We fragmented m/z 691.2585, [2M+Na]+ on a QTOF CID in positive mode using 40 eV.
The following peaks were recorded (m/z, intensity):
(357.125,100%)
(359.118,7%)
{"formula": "C17H22N2O3S"}
